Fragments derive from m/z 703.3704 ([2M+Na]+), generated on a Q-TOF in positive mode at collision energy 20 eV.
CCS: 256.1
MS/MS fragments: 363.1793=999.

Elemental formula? C19H24N4O2.
